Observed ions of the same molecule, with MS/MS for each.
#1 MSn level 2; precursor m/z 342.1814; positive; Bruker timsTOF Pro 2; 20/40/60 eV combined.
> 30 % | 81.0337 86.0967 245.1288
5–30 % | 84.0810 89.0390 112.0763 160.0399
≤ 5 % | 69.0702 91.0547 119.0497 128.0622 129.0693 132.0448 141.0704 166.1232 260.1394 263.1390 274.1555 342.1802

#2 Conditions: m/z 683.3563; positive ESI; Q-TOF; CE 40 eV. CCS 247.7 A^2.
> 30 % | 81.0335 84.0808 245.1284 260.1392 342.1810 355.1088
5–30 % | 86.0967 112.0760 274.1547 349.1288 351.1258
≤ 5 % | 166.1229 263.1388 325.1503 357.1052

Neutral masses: 341.1741 from 342.1814 as [M+H]+, 341.1745 from 683.3563 as [2M+H]+.
FORMULA	C19H23N3O3
FRAGMENTS	from the [2M+H]+ precursor, 342.1810 C19H24N3O3+; 260.1392 C14H18N3O2+; 245.1284 C14H17N2O2+; 84.0808 C5H10N+; 81.0335 C5H5O+
SMILES	c1coc(CNC(=O)c2cccc(CNC(=O)N3CCC(C)C3)c2)c1
